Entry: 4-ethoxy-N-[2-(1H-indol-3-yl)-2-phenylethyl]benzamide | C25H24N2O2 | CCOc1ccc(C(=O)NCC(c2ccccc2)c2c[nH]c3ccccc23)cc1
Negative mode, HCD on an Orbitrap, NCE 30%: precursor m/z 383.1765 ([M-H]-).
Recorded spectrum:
strong (>30%): 164.070 205.088 220.075 383.175
medium (5-30%): 41.998 128.050 132.045
